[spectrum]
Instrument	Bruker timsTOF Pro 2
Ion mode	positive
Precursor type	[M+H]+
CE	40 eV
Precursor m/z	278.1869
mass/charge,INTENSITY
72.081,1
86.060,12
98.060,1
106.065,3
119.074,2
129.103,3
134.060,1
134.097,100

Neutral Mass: 277.1790
Candidate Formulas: C15H23N3O2 (+2.2 ppm), C14H28ClNO2 (-4.4 ppm), C8H20FN9O (+7.7 ppm); 7 CHNOPSFCl formulas within 10 ppm
Formula: C15H23N3O2
Fragments: 134.097 C9H12N+, 129.103 C6H13N2O+, 86.060 C4H8NO+
Smiles: CCc1cccc(NC(=O)CN(C)CCC(=O)NC)c1
